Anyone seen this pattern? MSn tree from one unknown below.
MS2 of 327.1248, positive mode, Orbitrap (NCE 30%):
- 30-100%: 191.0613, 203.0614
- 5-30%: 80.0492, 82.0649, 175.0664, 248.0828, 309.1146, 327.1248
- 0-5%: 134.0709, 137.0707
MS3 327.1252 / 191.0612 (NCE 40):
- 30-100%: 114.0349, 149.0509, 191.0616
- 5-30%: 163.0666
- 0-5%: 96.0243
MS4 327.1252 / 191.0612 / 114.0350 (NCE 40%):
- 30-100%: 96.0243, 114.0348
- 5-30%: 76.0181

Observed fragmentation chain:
C17H16FN4O2+, minus C7H8N2O gives C10H8FN2O+
So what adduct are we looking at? [M+H]+
Molecular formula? C17H15FN4O2
What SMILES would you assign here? O=C(Cn1cccc1)N1CCc2nc3ccc(F)cn3c(=O)c2C1
